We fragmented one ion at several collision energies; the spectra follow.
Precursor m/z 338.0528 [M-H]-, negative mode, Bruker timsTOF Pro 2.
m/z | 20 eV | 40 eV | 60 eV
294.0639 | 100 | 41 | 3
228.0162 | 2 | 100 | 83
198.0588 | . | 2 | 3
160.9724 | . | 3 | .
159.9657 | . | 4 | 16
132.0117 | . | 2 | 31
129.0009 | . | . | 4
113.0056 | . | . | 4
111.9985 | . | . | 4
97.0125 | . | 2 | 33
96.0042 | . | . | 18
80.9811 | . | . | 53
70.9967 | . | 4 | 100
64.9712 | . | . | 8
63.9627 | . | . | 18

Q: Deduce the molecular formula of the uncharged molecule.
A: C15H17NO4S2
Q: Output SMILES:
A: Cc1cc(S(=O)(=O)N2CC3C4C=CC(C4)C3C2)sc1C(=O)O
